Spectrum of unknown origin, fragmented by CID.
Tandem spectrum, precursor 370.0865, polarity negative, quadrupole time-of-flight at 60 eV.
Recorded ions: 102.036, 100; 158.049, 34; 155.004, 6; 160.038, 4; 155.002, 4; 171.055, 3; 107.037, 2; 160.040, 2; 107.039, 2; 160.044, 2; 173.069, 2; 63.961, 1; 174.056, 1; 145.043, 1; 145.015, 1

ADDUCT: [M-H]-
NEUTRAL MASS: 371.0940
PRECURSOR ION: C18H16N3O4S-
FRAGMENTS: 171.055 C10H7N2O-; 155.004 C6H5NO2S-; 102.036 C7H4N-
FORMULA: C18H17N3O4S
RDBE: 12
SMILES: O=S(C)(=O)c1ccc(NC(=O)Cc2nn(C)c(=O)c3ccccc23)cc1
